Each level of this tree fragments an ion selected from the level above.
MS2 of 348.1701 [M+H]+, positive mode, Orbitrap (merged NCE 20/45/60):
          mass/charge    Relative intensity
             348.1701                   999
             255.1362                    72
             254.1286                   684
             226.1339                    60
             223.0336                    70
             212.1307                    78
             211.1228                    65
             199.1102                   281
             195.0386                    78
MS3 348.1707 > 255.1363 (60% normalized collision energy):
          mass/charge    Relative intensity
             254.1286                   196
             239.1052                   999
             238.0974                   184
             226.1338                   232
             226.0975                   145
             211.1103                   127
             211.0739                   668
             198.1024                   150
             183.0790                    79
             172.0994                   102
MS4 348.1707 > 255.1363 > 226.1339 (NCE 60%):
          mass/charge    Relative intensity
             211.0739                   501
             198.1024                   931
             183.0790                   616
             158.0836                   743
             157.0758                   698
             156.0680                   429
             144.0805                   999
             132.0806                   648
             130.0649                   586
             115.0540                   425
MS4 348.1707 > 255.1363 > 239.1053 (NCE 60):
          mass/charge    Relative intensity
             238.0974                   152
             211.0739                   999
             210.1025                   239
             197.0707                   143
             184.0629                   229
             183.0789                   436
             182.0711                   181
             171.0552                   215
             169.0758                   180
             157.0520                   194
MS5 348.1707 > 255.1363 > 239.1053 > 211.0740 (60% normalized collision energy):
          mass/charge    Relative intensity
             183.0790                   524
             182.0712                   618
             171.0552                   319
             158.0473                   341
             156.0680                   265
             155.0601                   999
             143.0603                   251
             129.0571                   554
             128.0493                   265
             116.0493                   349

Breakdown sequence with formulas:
C21H22N3O2+ -(C6H5O)-> C15H17N3O+ -(CHO)-> C14H16N3+
C21H22N3O2+ -(C6H5O)-> C15H17N3O+ -(CH4)-> C14H13N3O+ -(C2H4)-> C12H9N3O+
- Give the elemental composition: C21H21N3O2
- Tentative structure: C(=O)(Nc1cccc(-c2cnc3n2CCC3)c1)C(C)Oc1ccccc1
